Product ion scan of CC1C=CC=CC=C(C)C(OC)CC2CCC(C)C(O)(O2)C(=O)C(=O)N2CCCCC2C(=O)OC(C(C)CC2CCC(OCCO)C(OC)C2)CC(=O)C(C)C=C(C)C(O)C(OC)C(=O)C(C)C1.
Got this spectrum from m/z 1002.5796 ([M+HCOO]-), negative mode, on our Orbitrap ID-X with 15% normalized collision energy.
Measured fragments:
M (5-30%): 590.332 546.342 184.061 | S (30-100%): 956.572 [C53H82NO14-] 365.232 261.185
